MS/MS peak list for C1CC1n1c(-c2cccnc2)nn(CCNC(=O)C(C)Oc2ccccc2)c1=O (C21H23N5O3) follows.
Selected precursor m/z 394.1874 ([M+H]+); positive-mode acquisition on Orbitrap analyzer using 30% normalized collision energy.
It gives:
98.060 8 C5H8NO+; 99.068 4 C5H9NO+; 121.065 56 C8H9O+; 131.049 3 C9H7O+; 192.102 30 C11H14NO2+; 203.093 13 C10H11N4O+; 228.100 4; 229.108 100 C12H13N4O+; 246.135 47 C12H16N5O+; 256.119 16 C13H14N5O+; 258.133 2; 272.150 61 C14H18N5O+; 300.145 13 C15H18N5O2+; 394.187 5 C21H24N5O3+
